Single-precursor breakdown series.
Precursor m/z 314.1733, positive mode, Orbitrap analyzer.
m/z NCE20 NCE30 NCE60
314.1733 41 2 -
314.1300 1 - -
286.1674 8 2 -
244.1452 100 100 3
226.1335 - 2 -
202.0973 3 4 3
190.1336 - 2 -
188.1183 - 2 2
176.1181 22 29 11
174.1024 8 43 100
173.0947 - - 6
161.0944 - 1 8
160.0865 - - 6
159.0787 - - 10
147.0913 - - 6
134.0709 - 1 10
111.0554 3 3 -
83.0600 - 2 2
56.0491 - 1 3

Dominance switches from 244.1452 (C14H18N3O+) to 174.1024 (C10H12N3+) across the collision energy range.
Which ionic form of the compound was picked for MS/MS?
[M+H]+
Give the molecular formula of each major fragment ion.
244.1452 C14H18N3O+; 176.1181 C10H14N3+; 174.1024 C10H12N3+; 134.0709 C7H8N3+
Predicted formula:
C15H19N7O
Structure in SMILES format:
CC(C)c1nc2ccc(NC(=O)CCCn3cnnn3)cc2[nH]1
